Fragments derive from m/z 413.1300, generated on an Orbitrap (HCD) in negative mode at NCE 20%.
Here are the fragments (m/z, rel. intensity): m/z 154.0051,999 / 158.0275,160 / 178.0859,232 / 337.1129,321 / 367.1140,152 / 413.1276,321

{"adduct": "[M-H]-", "candidate_formulas": "C11H23ClN8O7 (-1.3 ppm), C19H27ClN2O4S (-1.8 ppm), C19H30Cl2F2OS (+2.5 ppm), C19H24ClFN2O5 (+3.6 ppm); 91 CHNOPSFCl formulas within 5 ppm", "formula": "C19H27ClN2O4S", "precursor_ion": "C19H26ClN2O4S-", "fragments": "337.1129 C17H22ClN2OS-, 178.0859 C10H12NO2-, 158.0275 C6H8NO2S-", "groups": "ester; amide; methoxy; thioether; benzene ring; aryl chloride", "smiles": "COC(=O)C(CCSC)NC(=O)C(CC(C)C)NC(=O)c1ccc(Cl)cc1"}
